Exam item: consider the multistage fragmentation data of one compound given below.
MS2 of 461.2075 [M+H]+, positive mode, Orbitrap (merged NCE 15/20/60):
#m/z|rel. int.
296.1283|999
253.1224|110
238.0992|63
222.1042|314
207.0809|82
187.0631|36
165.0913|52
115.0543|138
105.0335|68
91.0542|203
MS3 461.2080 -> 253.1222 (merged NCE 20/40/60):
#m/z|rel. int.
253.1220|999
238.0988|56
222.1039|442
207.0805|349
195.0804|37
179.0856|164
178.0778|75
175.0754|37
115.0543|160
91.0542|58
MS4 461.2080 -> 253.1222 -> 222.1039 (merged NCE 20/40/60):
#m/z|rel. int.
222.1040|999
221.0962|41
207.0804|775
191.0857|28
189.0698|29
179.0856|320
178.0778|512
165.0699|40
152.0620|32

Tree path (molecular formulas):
C27H29N2O5+ -(C10H12N2O3)-> C17H17O2+ -(CH3O)-> C16H14O+
FORMULA	C27H28N2O5
CLASS	Organic acids and derivatives / Carboxylic acids and derivatives
SMILES	COc1cc2c(cc1OC)C(c1ccccc1)N(C(=O)NC(Cc1ccccc1)C(=O)O)CC2
